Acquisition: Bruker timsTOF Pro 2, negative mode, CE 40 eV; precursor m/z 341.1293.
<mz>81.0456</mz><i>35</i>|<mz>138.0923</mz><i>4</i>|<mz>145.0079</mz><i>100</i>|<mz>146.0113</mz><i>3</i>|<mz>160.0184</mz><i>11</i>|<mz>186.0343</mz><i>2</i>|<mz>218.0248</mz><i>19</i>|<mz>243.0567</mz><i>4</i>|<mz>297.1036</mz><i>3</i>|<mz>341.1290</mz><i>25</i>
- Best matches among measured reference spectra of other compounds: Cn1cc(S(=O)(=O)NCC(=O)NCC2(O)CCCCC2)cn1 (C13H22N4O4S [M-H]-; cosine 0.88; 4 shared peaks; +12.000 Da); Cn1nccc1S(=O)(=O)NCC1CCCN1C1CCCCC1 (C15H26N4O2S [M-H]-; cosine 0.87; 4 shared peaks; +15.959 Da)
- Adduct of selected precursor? [M-H]-
- Chemical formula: C14H22N4O4S
- Which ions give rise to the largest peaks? 243.0567 C8H11N4O3S-; 160.0184 C4H6N3O2S-; 145.0079 C4H5N2O2S-; 138.0923 C8H12NO-; 81.0456 C4H5N2-
- Tentative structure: Cn1cnc(S(=O)(=O)NCC(=O)N2CCOCC2CC2CC2)c1
